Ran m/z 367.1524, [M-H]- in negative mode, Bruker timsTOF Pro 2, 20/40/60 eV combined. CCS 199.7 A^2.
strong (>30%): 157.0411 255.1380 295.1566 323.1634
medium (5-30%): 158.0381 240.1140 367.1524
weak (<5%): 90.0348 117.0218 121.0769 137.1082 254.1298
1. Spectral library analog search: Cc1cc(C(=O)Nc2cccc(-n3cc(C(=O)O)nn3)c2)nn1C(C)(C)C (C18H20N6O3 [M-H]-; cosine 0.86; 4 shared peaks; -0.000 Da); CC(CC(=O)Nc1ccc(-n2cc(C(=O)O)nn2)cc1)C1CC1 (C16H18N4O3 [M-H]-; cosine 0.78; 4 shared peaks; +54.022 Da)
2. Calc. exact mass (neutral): 368.1597
3. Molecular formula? C18H20N6O3
4. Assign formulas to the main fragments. 323.1634 C17H19N6O-, 240.1140 C14H14N3O-, 157.0411 C9H5N2O-
5. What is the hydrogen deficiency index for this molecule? 12
6. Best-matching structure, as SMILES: Cn1nc(C(C)(C)C)cc1C(=O)Nc1cccc(-n2cc(C(=O)O)nn2)c1
7. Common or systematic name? 1-[3-(3-tert-butyl-1-methyl-1H-pyrazole-5-amido)phenyl]-1H-1,2,3-triazole-4-carboxylic acid
